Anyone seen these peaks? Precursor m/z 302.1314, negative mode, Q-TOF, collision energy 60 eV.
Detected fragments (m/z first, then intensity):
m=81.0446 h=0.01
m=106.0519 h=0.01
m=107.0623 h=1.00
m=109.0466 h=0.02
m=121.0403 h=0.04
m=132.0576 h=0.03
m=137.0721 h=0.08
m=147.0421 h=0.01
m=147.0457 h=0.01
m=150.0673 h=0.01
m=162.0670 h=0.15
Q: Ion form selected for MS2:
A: [M-H]-
Q: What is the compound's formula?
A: C16H18FN3O2
Q: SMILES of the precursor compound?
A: O=C(NCCc1cccc(F)c1)c1c[nH]nc1C1CCOC1
